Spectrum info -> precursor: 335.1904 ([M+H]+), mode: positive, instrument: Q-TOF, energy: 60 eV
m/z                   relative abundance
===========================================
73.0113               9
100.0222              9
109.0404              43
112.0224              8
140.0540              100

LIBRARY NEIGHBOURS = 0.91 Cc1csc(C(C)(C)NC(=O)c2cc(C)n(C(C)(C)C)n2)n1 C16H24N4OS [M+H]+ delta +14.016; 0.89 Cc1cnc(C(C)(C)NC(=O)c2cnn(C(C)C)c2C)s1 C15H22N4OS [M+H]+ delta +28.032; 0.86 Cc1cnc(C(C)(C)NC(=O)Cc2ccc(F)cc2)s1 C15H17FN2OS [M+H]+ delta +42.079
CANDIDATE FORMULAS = C17H26N4OS (+1.2 ppm), C12H26F4N4S (+5.1 ppm), C9H25ClF2N8O (+7.0 ppm), C19H24F2N2O (-7.6 ppm), C11H26ClF3N6 (-8.5 ppm); 29 CHNOPSFCl formulas within 10 ppm
FORMULA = C17H26N4OS
FRAGMENTS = 140.0540 C7H10NS+; 109.0404 C5H5N2O+; 100.0222 C4H6NS+
SMILES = n1c(C)csc1C(C)(C)NC(=O)c1cc(C)n(C(CC)CC)n1
NAME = 5-methyl-N-[2-(4-methyl-1,3-thiazol-2-yl)propan-2-yl]-1-(pentan-3-yl)-1H-pyrazole-3-carboxamide
